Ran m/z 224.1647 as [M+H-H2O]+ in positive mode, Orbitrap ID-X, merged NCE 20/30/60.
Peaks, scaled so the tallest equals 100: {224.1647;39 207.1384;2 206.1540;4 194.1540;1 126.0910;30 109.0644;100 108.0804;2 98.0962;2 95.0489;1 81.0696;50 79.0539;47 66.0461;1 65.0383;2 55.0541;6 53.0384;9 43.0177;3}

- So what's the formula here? C13H23NO3
- Structure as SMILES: CC=CC=C(C)C(=O)NC(CO)C(C)(O)CC
